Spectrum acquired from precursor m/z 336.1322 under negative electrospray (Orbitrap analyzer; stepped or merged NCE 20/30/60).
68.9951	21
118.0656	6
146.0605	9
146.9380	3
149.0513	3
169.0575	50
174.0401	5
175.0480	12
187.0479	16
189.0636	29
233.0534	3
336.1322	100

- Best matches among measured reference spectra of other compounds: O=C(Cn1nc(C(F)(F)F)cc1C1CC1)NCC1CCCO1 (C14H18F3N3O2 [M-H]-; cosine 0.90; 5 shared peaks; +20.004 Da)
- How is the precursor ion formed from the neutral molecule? [M-H]-
- Neutral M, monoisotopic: 337.1402
- Give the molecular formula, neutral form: C17H18F3N3O
- Assign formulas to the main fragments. 189.0636 C8H8F3N2-; 187.0479 C8H6F3N2-; 175.0480 C7H6F3N2-; 169.0575 C8H7F2N2-; 68.9951 CF3-
- Which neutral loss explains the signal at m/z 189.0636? C9H9NO
- Write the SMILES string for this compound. CC(NC(=O)Cn1nc(C(F)(F)F)cc1C1CC1)c1ccccc1
